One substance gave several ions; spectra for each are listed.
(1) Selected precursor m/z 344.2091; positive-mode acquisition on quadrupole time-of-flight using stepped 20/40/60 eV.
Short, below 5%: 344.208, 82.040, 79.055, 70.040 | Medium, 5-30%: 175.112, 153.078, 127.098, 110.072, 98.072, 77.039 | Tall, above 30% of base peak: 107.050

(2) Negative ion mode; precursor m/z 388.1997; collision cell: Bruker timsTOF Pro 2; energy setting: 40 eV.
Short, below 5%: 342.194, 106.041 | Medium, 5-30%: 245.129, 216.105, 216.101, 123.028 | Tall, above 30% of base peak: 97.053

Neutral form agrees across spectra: 343.2018 from 344.2091 as [M+H]+; 343.2015 from 388.1997 as [M+HCOO]-.
Formula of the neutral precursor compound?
C18H25N5O2
Can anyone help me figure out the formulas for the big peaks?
from the [M+HCOO]- precursor, 245.129 C14H17N2O2-; 216.105 C13H14NO2-; 106.041 C5H4N3-; 97.053 C3H5N4-
Any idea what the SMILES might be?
CCn1cnnc1CNC(=O)NCc1ccc(OC2CCCC2)cc1
